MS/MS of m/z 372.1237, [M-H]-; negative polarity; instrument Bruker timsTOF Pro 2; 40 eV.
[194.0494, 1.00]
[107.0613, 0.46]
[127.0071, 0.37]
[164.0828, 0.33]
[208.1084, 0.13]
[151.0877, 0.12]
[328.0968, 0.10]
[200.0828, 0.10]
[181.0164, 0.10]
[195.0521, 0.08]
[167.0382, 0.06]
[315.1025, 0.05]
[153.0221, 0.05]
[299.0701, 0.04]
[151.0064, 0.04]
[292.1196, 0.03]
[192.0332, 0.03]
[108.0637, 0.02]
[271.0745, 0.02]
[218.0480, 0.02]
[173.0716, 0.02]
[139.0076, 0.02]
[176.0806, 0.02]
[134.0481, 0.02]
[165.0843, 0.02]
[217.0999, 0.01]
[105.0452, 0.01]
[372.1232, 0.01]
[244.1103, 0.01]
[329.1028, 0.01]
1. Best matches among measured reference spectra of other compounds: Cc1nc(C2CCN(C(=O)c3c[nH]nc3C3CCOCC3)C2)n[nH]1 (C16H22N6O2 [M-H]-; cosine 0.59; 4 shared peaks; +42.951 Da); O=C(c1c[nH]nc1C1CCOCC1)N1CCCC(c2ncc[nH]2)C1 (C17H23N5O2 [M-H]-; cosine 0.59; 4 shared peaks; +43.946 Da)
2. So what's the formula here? C18H20ClN5O2
3. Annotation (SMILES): CC1Cc2c(C(=O)N(C)Cc3cnc4ccc(Cl)cn34)n[nH]c2C(C)O1
